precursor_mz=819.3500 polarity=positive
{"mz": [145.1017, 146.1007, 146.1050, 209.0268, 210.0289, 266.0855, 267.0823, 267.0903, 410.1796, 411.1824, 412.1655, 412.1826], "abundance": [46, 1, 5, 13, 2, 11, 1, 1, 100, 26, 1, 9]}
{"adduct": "[2M+H]+", "neutral_mass": "409.1712", "formula": "C24H27NO3S", "fragments": "410.1796 C24H28NO3S+, 209.0268 C10H9O3S+, 145.1017 C11H13+", "smiles": "Cc1ccccc1C1CC(N(C(=O)c2ccc(S(=O)(=O)C3CC3)cc2)C2CC2)C1", "instrument": "Bruker timsTOF Pro 2", "collision_energy": "40 eV", "ccs": "287.1"}
